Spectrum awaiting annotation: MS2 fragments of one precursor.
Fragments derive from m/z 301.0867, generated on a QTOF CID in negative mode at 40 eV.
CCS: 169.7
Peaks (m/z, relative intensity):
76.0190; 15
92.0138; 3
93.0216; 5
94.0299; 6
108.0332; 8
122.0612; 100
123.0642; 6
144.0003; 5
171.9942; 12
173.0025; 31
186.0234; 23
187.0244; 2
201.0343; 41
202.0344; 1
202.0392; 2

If [M-H]- is correct, the neutral compound is 301.0867 + 1.0073 = 302.0940 Da.
58 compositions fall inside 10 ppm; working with C12H18N2O5S (+1.1 ppm; RDBE 5).
Observed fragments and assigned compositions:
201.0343 C7H9N2O3S-, loss of C5H8O2
186.0234 C7H8NO3S-, loss of C5H9NO2
173.0025 C5H5N2O3S-, loss of C7H12O2
171.9942 C5H4N2O3S-, loss of C7H13O2
122.0612 C7H8NO-, loss of C5H9NO4S
94.0299 C5H4NO-, loss of C7H13NO4S
76.0190 C5H2N-, loss of C7H15NO5S
Fragment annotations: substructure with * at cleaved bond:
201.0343 *NS(=O)(=O)c1ccc(OCC)nc1
186.0234 *S(=O)(=O)c1ccc(OCC)nc1
173.0025 *NS(=O)(=O)c1ccc(O*)nc1
171.9942 *NS(=O)(=O)c1ccc(O*)nc1
Annotation: CCOc1ccc(S(=O)(=O)NC(C(=O)O)C(C)C)cn1, C12H18N2O5S
